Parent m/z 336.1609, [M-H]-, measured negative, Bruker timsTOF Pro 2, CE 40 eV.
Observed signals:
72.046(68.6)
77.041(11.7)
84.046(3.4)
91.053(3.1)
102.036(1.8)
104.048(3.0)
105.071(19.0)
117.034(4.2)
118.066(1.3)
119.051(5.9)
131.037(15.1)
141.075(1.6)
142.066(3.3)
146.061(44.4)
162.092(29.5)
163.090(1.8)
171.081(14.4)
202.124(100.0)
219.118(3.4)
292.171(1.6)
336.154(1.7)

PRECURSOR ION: C21H22NO3-
FORMULA: C21H23NO3
RDBE: 11
GROUPS: carboxylic acid, amide, benzene ring
NAME: 4-{[N-methyl-2-(1,2,3,4-tetrahydronaphthalen-2-yl)acetamido]methyl}benzoic acid
SMILES: OC(=O)c1ccc(CN(C)C(=O)CC2CCc3ccccc3C2)cc1
